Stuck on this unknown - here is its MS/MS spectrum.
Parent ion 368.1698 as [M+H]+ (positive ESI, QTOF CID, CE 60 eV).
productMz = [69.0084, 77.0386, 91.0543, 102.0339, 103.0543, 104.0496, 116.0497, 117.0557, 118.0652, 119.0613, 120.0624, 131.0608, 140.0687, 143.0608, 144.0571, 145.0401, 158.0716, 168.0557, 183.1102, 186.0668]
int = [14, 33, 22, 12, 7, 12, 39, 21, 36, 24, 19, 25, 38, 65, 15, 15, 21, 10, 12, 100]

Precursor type [M+H]+; M(neutral) = 368.1698 - 1.0073 = 367.1625 Da.
Accurate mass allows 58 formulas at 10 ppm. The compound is C17H20F3N5O (+1.4 ppm, 9 rings plus double bonds).
My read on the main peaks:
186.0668 C10H8N3O+, loss of C7H13F3N2
183.1102 C7H14F3N2+, loss of C10H7N3O
168.0557 C10H6N3+, loss of C7H15F3N2O
158.0716 C9H8N3+, loss of C8H13F3N2O
143.0608 C9H7N2+, loss of C8H14F3N3O
140.0687 C5H9F3N+, loss of C12H12N4O
120.0624 C5H8F2N+, loss of C12H13FN4O
77.0386 C6H5+, loss of C11H16F3N5O; phenyl
69.0084 C2HN2O+, loss of C15H20F3N3
Parts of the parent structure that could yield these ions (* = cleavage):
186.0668 *C(=O)Nc1ccn(-c2ccccc2)n1
183.1102 *N1CCN(C(C)C(F)(F)F)CC1
158.0716 *Nc1ccn(-c2ccccc2)n1
143.0608 *c1ccn(-c2ccccc2)n1
Assigned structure CC(N1CCN(C(=O)Nc2ccn(-c3ccccc3)n2)CC1)C(F)(F)F; molecular formula C17H20F3N5O.
